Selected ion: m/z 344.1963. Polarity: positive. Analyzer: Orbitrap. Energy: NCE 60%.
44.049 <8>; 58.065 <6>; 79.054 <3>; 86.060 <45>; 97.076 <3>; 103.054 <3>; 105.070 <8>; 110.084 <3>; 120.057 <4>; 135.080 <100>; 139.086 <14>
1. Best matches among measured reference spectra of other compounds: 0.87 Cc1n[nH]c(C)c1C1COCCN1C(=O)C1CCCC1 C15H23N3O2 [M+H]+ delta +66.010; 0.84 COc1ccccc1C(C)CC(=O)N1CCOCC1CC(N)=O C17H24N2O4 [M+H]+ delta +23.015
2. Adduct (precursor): [M+H]+
3. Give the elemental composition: C19H25N3O3
4. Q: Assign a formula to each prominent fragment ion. 139.086 C7H11N2O+; 135.080 C9H11O+; 105.070 C8H9+; 86.060 C4H8NO+; 44.049 C2H6N+
5. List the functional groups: amide; methoxy; benzene ring; morpholine; pyrazole
6. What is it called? 1-[3-(3,5-dimethyl-1H-pyrazol-4-yl)morpholin-4-yl]-2-(3-methoxy-4-methylphenyl)ethan-1-one
7. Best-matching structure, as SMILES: [nH]1nc(C)c(C2COCCN2C(=O)Cc2ccc(C)c(OC)c2)c1C
